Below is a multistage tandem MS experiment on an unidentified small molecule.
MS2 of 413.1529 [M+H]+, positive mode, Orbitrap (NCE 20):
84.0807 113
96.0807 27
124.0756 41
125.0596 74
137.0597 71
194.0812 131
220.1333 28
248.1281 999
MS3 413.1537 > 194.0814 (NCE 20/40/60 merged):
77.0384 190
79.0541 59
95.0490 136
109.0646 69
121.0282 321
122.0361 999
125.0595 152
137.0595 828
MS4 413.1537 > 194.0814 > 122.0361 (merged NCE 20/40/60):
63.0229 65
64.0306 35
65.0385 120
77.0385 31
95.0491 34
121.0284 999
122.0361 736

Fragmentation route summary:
C22H25N2O4S+ -(C12H13NOS)-> C10H12NO3+ -(C3H6NO)-> C7H6O2+
1. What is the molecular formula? C22H24N2O4S
2. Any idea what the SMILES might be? COc1ccccc1OCC(=O)N1CCC(Oc2nc3c(C)cccc3s2)CC1
